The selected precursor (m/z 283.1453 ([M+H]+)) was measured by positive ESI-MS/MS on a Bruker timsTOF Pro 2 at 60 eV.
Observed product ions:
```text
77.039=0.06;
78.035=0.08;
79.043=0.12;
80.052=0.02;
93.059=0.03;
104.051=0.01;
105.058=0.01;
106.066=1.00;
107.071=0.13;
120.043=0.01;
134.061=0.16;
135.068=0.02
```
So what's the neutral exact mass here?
282.1368
Formula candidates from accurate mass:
C12H21F3N2S (+1.0 ppm), C9H20ClFN6O (+3.2 ppm), C17H18N2O2 (+4.2 ppm), C12H24FO4P (-5.7 ppm), C9H22N4O4S (+6.5 ppm); 23 CHNOPSFCl formulas within 10 ppm
Formula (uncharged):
C17H18N2O2
Calc. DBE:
10
Which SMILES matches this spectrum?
n1cccc(C(C)C(=O)N2CCc3cc(OC)ccc32)c1
